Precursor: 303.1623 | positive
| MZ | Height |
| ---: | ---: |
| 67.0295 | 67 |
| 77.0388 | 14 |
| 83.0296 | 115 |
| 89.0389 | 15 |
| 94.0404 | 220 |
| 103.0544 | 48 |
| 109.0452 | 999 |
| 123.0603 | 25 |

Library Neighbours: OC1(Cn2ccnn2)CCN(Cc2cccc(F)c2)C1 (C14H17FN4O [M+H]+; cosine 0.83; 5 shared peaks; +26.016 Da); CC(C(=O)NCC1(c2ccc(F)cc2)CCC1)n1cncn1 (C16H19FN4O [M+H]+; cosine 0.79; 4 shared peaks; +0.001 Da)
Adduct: [M+H]+
Candidate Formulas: C8H21ClF2N8 (+1.5 ppm), C16H19FN4O (+2.4 ppm), C15H24ClFN2O (-3.6 ppm), C16H27FS2 (+4.0 ppm); 23 CHNOPSFCl formulas within 10 ppm
Formula: C16H19FN4O
Fragments: 109.0452 C7H6F+; 94.0404 C4H4N3+
Smiles: CC(C)C(c1ccc(F)cc1)N(C)C(=O)c1nccnc1N
Instrument: Bruker timsTOF Pro 2
Collision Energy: 60 eV
Ccs: 177.2
